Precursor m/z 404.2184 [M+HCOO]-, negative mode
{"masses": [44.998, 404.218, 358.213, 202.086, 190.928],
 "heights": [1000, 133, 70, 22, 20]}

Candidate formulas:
C10H27F2N9O3 (-0.8 ppm), C14H30N7O2P (+0.9 ppm), C20H29N3O3 (-1.9 ppm); 15 CHNOPSFCl formulas within 5 ppm
Neutral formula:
C20H29N3O3
Annotation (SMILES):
CCOc1ccc(N2CC(NC(=O)NC3CCCCC3C)CC2=O)cc1
Which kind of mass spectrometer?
Orbitrap ID-X
Energy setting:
NCE 15
